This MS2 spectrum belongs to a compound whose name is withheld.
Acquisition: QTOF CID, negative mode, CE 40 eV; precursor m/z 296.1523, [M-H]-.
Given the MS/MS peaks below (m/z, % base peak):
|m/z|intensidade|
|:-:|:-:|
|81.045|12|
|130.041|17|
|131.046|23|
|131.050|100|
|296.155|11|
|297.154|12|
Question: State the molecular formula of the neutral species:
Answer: C16H19N5O
Question: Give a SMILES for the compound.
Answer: Cn1nccc1C1OCCC1CNc1cc2cc[nH]c2cn1
